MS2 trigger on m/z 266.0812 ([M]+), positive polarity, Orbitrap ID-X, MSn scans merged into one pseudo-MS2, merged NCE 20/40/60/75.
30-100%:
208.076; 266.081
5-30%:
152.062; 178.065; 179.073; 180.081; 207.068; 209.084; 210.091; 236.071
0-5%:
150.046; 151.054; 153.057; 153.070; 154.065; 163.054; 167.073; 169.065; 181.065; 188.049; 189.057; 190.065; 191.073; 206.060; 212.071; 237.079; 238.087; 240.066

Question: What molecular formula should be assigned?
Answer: C16H12NO3+
Question: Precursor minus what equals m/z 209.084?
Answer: C2HO2
Question: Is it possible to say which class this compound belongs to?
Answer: Quinolines and derivatives
Question: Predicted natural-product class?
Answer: Alkaloids / Tyrosine alkaloids / Protoberberine alkaloids
Question: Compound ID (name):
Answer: Ungeremine
Question: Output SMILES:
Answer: Oc1cc2c3c(c1)c1cc4c(cc1c[n+]3CC2)OCO4
Question: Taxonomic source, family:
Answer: Amaryllidaceae
